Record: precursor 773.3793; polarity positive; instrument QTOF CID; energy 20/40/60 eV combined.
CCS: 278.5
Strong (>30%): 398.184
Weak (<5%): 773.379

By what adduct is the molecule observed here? [2M+Na]+
Monoisotopic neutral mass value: 375.1947
Suggest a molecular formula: C23H25N3O2
Top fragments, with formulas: 398.184 C23H25N3NaO2+
